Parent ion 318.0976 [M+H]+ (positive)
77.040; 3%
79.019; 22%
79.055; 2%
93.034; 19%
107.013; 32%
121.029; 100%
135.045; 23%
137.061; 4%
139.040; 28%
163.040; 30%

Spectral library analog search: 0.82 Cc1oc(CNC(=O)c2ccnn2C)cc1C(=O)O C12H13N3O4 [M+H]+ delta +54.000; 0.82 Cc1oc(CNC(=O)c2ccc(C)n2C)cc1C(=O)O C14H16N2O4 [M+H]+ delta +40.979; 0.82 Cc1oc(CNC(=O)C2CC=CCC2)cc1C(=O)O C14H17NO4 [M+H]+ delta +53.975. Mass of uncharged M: 317.0899. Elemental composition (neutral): C16H15NO6. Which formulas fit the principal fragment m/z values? 163.040 C9H7O3+, 139.040 C7H7O3+, 137.061 C8H9O2+, 135.045 C8H7O2+, 121.029 C7H5O2+, 107.013 C6H3O2+, 93.034 C6H5O+, 79.019 C5H3O+. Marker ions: 77.040 = phenyl. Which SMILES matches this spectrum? N(Cc1cc(C(=O)O)c(C)o1)C(=O)c1ccc2c(c1)OCCO2. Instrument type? Bruker timsTOF Pro 2. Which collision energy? 60 eV. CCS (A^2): 178.7.
